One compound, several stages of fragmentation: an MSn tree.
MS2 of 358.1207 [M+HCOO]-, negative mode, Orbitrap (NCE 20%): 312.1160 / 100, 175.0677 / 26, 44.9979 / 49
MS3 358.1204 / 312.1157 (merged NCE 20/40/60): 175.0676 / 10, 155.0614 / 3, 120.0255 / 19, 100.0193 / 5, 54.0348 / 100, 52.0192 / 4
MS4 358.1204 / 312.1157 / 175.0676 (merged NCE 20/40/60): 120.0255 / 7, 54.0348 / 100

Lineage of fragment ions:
C18H17FN3O4-, minus CH2O2 gives C17H15FN3O2-, minus C7H7NO2 gives C10H8FN2-
Composition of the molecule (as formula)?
C17H16FN3O2
Enter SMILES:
Cn1nc(-c2ccc(F)cc2)cc1C(=O)NCCc1ccoc1
